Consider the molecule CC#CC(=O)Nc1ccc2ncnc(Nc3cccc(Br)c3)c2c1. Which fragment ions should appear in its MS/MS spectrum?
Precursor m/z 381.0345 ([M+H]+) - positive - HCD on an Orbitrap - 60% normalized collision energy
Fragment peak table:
m/z 236.0823 | y 667
m/z 261.0776 | y 1000
m/z 262.0854 | y 342
m/z 273.1147 | y 258
m/z 287.0940 | y 319
m/z 301.1093 | y 665
m/z 313.0094 | y 478
m/z 341.0033 | y 316
